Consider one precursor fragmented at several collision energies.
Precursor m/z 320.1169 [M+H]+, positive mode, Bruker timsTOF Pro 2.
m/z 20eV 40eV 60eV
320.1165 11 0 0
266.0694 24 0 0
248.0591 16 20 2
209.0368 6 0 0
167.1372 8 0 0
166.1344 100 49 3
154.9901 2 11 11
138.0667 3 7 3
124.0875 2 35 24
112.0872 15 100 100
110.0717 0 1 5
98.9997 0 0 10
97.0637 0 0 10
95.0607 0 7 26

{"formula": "C16H18ClN3O2", "smiles": "Cc1n[nH]c(NC(=O)c2c(Cl)cccc2OCC2CC2)c1C", "name": "2-chloro-6-(cyclopropylmethoxy)-N-(3,4-dimethyl-1H-pyrazol-5-yl)benzamide"}
